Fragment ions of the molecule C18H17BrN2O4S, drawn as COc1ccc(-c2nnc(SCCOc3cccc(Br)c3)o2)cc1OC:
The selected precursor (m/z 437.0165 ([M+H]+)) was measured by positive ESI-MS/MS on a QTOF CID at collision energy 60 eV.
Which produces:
77.0390;29% "C6H5+",
91.0544;64% "C7H7+",
92.0620;30% "C7H8+",
96.0031;26%,
120.0574;83% "C8H8O+",
122.0370;25% "C7H6O2+",
137.0060;26%,
137.0601;32% "C8H9O2+",
148.0394;39%,
163.0633;58%,
164.0699;32%,
165.0554;100%
Ion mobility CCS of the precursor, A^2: 201.0
